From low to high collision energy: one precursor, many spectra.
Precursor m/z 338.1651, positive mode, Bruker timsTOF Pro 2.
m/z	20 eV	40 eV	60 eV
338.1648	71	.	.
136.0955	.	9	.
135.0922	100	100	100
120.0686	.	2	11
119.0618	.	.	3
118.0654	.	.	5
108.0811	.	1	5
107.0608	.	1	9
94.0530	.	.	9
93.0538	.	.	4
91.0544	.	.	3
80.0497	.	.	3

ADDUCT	[M+H]+
FRAGMENTS	135.0922 C8H11N2+; 120.0686 C7H8N2+
FORMULA	C15H23N5O2S
SMILES	c1nc(S(=O)(=O)NCc2cn3c(n2)CCCC3)cn1CC(C)C
NAME	N-({5H,6H,7H,8H-imidazo[1,2-a]pyridin-2-yl}methyl)-1-(2-methylpropyl)-1H-imidazole-4-sulfonamide
